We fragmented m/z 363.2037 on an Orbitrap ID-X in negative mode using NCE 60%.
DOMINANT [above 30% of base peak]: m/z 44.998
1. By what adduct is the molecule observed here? [M+HCOO]-
2. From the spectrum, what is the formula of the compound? C17H26N4O2
